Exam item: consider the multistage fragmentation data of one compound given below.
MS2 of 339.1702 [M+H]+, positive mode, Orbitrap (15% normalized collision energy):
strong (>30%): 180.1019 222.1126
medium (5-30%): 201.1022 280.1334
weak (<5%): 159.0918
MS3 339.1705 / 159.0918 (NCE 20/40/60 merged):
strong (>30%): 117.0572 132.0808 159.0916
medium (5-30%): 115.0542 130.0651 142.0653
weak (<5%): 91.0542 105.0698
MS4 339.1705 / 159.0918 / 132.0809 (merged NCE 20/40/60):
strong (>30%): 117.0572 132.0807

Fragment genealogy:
C20H23N2O3+, minus C10H12O3 gives C10H11N2+, minus CHN gives C9H10N+
1. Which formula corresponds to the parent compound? C20H22N2O3
2. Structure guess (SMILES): COc1cccc(C(CNC(C)=O)c2c[nH]c3ccccc23)c1OC
